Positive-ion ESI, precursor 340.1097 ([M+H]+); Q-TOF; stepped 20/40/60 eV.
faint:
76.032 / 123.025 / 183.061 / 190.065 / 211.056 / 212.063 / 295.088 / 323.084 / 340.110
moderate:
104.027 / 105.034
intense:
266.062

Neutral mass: 339.1019. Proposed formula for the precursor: C18H15FN3O3+. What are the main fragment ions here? 323.084 C18H12FN2O3+; 266.062 C16H9FNO2+; 105.034 C7H5O+. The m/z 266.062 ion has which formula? C16H9FNO2+. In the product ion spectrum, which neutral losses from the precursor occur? H3N (ammonia) to 323.084. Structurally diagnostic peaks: 105.034 = benzoyl. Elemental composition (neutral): C18H14FN3O3. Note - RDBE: 13. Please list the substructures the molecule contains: amide; benzene ring; aryl fluoride. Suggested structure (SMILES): c1ccc(-c2ncc(-c3ccccc3F)o2)c(C(=O)NCC(N)=O)c1.
